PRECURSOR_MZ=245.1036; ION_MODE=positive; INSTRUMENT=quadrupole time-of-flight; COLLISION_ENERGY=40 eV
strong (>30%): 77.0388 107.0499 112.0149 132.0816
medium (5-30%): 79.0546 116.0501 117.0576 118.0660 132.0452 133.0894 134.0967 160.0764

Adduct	[M+H]+
Formula	C12H12N4O2
Smiles	Cc1cccc2c1CCN2C(=O)c1nc(=O)[nH][nH]1
